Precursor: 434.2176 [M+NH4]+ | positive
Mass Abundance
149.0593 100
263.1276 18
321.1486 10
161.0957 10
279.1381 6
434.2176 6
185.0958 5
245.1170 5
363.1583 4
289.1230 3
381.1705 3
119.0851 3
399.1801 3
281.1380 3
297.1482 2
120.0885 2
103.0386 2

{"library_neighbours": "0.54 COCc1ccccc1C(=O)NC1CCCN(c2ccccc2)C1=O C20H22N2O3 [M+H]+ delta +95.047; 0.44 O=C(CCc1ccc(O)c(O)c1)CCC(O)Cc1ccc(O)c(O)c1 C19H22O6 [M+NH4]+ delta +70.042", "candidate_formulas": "C11H26ClF5N8O (-0.1 ppm), C23H28O7 (+0.7 ppm), C14H25ClF4N8 (+2.6 ppm), C23H32Cl2F2 (-2.7 ppm), C18H30Cl2N6O (-4.9 ppm); 70 CHNOPSFCl formulas within 5 ppm", "formula": "C23H28O7", "fragments": "321.1486 C21H21O3+, 279.1381 C19H19O2+, 263.1276 C15H19O4+, 161.0957 C11H13O+, 149.0593 C9H9O2+", "groups": "alcohol, benzene ring", "smiles": "CCc1ccc(C2OC(CO)C(O)C(O)C2O)cc1Cc1ccc2c(c1)OCCO2", "name": "Licogliflozin", "instrument": "Orbitrap ID-X", "collision_energy": "15% (normalized)"}
